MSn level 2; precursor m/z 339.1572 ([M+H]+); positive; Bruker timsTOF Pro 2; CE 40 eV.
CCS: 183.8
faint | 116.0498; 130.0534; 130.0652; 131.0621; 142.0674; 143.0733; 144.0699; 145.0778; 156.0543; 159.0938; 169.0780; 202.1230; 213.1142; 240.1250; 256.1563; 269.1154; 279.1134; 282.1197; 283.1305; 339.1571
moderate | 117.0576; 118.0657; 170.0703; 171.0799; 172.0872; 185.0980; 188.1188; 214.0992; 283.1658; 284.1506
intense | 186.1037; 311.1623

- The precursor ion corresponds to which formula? C17H19N6O2+
- The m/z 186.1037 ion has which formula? C11H12N3+
- What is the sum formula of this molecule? C17H18N6O2
- What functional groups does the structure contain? amide; pyridine; pyrazole
- Give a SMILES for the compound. Cc1nn(C)c2nc(C3CC3)cc(C(=O)Nc3nccn(C)c3=O)c12
- Name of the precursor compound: 6-cyclopropyl-1,3-dimethyl-N-(4-methyl-3-oxo-3,4-dihydropyrazin-2-yl)-1H-pyrazolo[3,4-b]pyridine-4-carboxamide
